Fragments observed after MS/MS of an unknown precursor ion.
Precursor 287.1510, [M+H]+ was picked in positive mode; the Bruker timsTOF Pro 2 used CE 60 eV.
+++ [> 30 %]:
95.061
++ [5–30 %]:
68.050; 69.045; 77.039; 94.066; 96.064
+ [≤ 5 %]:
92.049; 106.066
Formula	C15H18N4O2
Smiles	CC(C(=O)NCCC(=O)Nc1ccccc1)n1cccn1
